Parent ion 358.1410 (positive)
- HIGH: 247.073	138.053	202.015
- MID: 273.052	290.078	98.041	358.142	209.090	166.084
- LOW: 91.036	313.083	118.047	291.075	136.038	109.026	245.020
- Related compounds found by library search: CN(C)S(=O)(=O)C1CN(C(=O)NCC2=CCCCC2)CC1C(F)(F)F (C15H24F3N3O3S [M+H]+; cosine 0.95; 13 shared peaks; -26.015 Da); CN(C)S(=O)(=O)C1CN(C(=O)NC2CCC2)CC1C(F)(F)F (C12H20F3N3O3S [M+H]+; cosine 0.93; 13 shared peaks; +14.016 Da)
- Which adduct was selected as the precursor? [M+H]+
- What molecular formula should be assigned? C13H22F3N3O3S
- What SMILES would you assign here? CCC=CCNC(=O)N1CC(C(F)(F)F)C(S(=O)(=O)N(C)C)C1
- Instrument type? Bruker timsTOF Pro 2
- Which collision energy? 20/40/60 eV combined
- CCS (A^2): 175.6
